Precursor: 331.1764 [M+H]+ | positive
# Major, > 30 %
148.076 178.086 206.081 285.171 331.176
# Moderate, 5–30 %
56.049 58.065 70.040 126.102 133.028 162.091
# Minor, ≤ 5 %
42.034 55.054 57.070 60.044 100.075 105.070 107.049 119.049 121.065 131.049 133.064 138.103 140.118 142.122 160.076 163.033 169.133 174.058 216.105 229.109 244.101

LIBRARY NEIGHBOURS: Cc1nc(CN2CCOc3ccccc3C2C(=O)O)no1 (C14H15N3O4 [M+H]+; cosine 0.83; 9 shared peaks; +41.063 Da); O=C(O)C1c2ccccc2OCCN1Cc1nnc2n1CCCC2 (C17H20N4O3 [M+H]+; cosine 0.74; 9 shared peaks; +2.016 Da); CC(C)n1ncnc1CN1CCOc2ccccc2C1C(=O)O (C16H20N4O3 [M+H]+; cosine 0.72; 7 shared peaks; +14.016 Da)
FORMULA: C17H22N4O3
SMILES: CC(C)Cn1ncnc1CN1CCOc2ccccc2C1C(=O)O
INSTRUMENT: Orbitrap ID-X
COLLISION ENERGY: stepped or merged NCE 20/30/60
